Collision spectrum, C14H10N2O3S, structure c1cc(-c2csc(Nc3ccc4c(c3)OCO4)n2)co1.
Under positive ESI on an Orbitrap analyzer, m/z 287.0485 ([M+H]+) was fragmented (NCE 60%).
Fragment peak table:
| m/z | rel. int. | ion |
|---|---|---|
| 53.0382 | 12 |  |
| 80.0490 | 22 | C5H6N+ |
| 97.0102 | 75 |  |
| 110.0055 | 13 |  |
| 112.0211 | 35 |  |
| 122.0054 | 11 | C6H4NS+ |
| 136.0389 | 29 | C7H6NO2+ |
| 137.0164 | 100 | C6H5N2S+ |
| 140.0161 | 18 |  |
| 162.0420 | 20 |  |
| 179.0033 | 19 |  |
| 201.0479 | 14 |  |
| 202.0320 | 10 |  |
| 229.0431 | 60 | C12H9N2OS+ |
| 257.0379 | 14 | C13H9N2O2S+ |
| 258.0458 | 10 | C13H10N2O2S+ |
